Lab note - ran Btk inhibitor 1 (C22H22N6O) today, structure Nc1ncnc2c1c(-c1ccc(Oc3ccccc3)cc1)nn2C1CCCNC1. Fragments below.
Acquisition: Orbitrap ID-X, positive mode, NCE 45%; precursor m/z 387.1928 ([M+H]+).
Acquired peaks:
(56.0492,5)
(84.0804,56)
(304.1197,100)
